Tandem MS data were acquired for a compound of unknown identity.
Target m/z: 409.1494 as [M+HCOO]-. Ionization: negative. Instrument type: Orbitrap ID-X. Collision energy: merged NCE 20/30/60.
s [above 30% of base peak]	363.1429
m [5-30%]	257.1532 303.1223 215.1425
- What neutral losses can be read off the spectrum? CH2O2 (formic acid from the adduct) to 363.1429
- Formula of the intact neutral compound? C19H24O7
- What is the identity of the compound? Gibberellin A79
- Molecular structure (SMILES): C1(O)C(O)C(O)C23OC(=O)C1(C)C2C(C(=O)O)C12CC(=C)C(CCC13)C2
